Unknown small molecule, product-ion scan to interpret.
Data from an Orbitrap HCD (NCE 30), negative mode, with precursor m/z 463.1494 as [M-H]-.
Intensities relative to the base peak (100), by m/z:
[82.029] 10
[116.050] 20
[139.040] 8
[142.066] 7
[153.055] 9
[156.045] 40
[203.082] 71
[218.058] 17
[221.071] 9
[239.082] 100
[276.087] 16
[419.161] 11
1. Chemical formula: C25H24N2O7
2. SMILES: COc1cc(OC)c2c(C)c(CC(=O)NC(Cc3c[nH]c4ccccc34)C(=O)O)c(=O)oc2c1
3. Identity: EiM07-20344
